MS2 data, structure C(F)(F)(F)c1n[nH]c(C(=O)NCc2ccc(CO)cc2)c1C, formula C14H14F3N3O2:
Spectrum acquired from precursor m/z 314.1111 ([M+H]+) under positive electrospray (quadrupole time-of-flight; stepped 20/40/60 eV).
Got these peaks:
77.039:477[C6H5+] 79.054:37[C6H7+] 91.055:414[C7H7+] 93.070:426[C7H9+] 103.055:30 119.073:55[C8H9N+] 120.080:30[C8H10N+] 121.065:999[C8H9O+] 177.028:123[C6H4F3N2O+] 206.055:32[C7H7F3N3O+] 296.100:94[C14H13F3N3O+]
Collision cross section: 170.9
